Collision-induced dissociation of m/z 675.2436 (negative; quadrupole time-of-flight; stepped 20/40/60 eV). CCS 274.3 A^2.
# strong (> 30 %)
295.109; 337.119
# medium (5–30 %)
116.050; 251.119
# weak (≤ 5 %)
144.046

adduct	[2M-H]-
formula	C19H18N2O4
smiles	CC(=O)N1c2ccccc2CC1C(=O)NCc1cccc(C(=O)O)c1
